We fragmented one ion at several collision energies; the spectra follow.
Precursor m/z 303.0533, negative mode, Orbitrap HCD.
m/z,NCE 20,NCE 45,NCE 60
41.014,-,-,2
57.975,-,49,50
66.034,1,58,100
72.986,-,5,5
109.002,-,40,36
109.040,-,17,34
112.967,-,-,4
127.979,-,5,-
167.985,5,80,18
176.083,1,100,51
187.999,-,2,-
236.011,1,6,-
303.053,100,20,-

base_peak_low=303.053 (C11H10F3N4OS-); base_peak_high=66.034 (C4H4N-)
ADDUCT: [M-H]-
FRAGMENTS: 167.985 C3HF3N3S-; 66.034 C4H4N-
FORMULA: C11H11F3N4OS
SMILES: O=C(CCCn1cccc1)Nc1nnc(C(F)(F)F)s1
